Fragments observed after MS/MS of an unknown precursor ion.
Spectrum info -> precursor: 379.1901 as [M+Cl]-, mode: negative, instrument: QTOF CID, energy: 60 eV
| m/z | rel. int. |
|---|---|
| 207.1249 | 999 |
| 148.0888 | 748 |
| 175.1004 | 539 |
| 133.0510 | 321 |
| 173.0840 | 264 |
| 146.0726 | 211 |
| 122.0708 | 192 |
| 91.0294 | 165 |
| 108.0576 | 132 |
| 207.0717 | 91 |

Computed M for [M+Cl]-: 379.1901 - 34.9694 = 344.2207
Formula: C19H28N4O2, -1.5 ppm, RDBE 8 (one of 23 candidates at 10 ppm).
Given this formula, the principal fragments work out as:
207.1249 C10H15N4O-, loss of C9H13ClO
173.0840 C9H9N4-, loss of C10H19ClO2
148.0888 C8H10N3-, loss of C11H18ClNO2
146.0726 C8H8N3-, loss of C11H20ClNO2
133.0510 C6H5N4-, loss of C13H23ClO2
122.0708 C6H8N3-, loss of C13H20ClNO2
91.0294 C5H3N2-, loss of C14H25ClN2O2
Annotated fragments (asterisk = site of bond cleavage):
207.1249 *N1CC(OC)CC1c1nc(C2CC2)n[nH]1
173.0840 *C1CC(c2nc(C3CC3)n[nH]2)N(*)C1
122.0708 *C(*)c1nc(C2CC2)n[nH]1
Hence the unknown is C1(=CC(=O)N2CC(OC)CC2c2nc(C3CC3)n[nH]2)CCC(C)CC1, corresponding to C19H28N4O2.
